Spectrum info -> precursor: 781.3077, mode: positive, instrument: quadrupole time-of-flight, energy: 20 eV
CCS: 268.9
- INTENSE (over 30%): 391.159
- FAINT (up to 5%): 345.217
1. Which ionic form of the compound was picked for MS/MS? [2M+H]+
2. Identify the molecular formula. C19H20F2N4O3
